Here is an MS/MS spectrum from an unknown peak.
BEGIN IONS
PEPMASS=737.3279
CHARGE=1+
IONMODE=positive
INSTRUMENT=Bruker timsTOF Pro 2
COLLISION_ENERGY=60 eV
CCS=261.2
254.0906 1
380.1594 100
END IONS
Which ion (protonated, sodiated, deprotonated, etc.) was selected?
[2M+Na]+
Empirical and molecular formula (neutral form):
C19H23N3O4
Can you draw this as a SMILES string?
COC1(CC(=O)N2CCNC(=O)C2Cc2nc3ccccc3o2)CCC1
